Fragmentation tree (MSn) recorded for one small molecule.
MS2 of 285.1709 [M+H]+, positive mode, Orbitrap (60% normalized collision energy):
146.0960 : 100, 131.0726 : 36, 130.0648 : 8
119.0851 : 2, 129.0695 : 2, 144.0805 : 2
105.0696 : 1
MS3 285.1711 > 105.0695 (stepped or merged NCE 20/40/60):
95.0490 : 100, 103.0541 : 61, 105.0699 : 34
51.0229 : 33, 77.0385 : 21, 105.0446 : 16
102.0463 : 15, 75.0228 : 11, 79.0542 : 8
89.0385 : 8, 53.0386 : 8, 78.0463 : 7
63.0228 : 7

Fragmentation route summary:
C16H21N4O+ -(C8H12N4O)-> C8H9+
- MolecularFormula: C16H20N4O
- Translate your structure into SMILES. Cc1ccc2c(c1)N(Cc1nnc3n1CCOCC3)CC2
